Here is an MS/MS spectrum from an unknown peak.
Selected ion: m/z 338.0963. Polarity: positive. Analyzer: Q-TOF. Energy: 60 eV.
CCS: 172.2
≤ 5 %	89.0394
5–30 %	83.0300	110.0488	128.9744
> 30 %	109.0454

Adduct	[M+H]+
Formula	C17H17ClFNO3
Smiles	O=C(c1ccoc1Cl)N(Cc1ccc(F)cc1)C1CCOCC1
